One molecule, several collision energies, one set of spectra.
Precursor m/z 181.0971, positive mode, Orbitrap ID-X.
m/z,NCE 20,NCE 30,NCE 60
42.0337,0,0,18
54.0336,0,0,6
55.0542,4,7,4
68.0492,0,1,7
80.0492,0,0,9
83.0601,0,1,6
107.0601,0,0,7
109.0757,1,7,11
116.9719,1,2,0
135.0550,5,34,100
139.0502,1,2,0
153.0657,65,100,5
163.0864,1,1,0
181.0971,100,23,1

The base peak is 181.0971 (C9H13N2O2+) when the collision energy is low and 135.0550 (C7H7N2O+) when it is high.
Which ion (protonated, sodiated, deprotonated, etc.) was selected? [M+H]+. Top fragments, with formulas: 153.0657 C7H9N2O2+; 135.0550 C7H7N2O+; 109.0757 C6H9N2+. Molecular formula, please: C9H12N2O2. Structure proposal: Cn1cc(C(=O)O)c(C2CCC2)n1.
